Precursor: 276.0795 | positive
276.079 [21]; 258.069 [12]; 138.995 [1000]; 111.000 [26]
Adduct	[M+H]+
Candidate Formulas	C8H13F4N3OS (+2.5 ppm), C15H14ClNO2 (+3.3 ppm), C7H19Cl2N5S (-5.8 ppm), C10H14ClF4NO (+8.1 ppm); 36 CHNOPSFCl formulas within 10 ppm
Formula	C15H14ClNO2
Rdbe	9
Smiles	CCOc1ccccc1NC(=O)c1ccccc1Cl
Instrument	Bruker timsTOF Pro 2
Collision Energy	20 eV
